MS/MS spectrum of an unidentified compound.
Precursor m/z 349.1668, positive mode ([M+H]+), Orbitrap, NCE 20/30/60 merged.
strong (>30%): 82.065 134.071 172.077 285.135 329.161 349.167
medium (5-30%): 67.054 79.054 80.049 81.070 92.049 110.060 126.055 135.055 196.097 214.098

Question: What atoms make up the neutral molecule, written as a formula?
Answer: C17H21FN4O3
Question: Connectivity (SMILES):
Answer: Cc1cccc(-c2noc(CC3CCN(C(=O)OCCF)CC3)n2)n1
